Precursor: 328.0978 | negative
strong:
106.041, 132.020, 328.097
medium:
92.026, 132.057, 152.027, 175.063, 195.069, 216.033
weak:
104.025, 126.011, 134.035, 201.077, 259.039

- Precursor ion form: [M-H]-
- Best-fit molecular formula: C16H16ClN5O
- Write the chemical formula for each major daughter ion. 195.069 C10H12ClN2-, 175.063 C8H7N4O-, 152.027 C8H7ClN-, 132.057 C7H6N3-, 132.020 C6H2N3O-, 126.011 C6H5ClN-, 106.041 C5H4N3-, 92.026 C4H2N3-
- Assigned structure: N#Cc1nccn1CC(=O)N1CCN(c2cccc(Cl)c2)CC1
- Which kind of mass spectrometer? Bruker timsTOF Pro 2
- Collision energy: 20 eV
- Collision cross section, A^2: 182.2
